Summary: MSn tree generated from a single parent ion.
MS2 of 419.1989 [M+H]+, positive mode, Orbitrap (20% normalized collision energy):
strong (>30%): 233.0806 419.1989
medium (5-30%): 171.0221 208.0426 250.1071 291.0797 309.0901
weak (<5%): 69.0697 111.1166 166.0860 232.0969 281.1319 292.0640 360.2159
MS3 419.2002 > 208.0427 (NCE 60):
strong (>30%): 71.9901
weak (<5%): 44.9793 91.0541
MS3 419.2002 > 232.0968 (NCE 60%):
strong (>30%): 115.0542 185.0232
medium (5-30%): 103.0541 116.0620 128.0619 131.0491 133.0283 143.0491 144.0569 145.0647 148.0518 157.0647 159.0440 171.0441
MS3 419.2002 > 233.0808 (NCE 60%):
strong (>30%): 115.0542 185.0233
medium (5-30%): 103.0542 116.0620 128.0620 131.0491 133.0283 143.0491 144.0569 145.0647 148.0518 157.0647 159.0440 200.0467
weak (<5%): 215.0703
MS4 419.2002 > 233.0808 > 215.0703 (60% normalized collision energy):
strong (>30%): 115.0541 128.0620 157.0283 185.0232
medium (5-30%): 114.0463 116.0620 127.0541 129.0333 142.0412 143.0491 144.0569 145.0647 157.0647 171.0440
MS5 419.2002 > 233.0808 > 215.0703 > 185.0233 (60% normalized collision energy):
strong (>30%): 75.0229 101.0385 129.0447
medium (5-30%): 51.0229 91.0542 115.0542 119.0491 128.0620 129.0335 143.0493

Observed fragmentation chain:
C22H31N2O4S+ -(C12H21NO2)-> C10H10NO2S+
C22H31N2O4S+ -(C9H17NOS)-> C13H14NO3+
C22H31N2O4S+ -(C9H18N2S)-> C13H13O4+ -(H2O)-> C13H11O3+ -(C2H6)-> C11H5O3+
1. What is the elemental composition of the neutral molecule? C22H30N2O4S
2. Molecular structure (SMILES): COc1ccc(OC)c(C2NC(=S)NC(C)=C2C(=O)OC2CCC(C)C(C)C2)c1
